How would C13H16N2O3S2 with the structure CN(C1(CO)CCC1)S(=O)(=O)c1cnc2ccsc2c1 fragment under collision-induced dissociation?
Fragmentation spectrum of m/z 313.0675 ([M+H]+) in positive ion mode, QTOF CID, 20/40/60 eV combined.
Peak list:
114.0920 : 3 <C6H12NO+> / 124.0221 : 5
134.0067 : 11 <C7H4NS+> / 135.0145 : 56 <C7H5NS+>
136.0220 : 32 <C7H6NS+> / 151.0096 : 5
152.0169 : 10 / 197.9683 : 3 <C7H4NO2S2+>
199.9843 : 11 <C7H6NO2S2+> / 229.0109 : 76 <C8H9N2O2S2+>
313.0682 : 100 <C13H17N2O3S2+>
Ion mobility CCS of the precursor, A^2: 167.6
